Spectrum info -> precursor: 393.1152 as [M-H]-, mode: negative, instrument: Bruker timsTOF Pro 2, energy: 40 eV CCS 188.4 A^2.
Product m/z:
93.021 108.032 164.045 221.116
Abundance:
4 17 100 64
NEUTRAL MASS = 394.1223
PRECURSOR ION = C16H18FN6O3S-
FORMULA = C16H19FN6O3S
SMILES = CC(C)(C)C(NS(=O)(=O)Cc1ccc(F)cc1)c1nc(-c2nnc[nH]2)no1
